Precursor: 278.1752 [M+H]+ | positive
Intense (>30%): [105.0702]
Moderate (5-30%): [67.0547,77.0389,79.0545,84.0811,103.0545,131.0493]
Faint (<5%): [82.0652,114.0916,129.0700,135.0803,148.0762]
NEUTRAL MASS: 277.1678
FORMULA: C16H23NO3
DIAGNOSTIC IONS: 77.0389 = phenyl
GROUPS: amide, methoxy, benzene ring
SMILES: COCc1cccc(CC(=O)NC2CCC2COC)c1
INSTRUMENT: Bruker timsTOF Pro 2
COLLISION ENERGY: 40 eV
CCS: 246.4
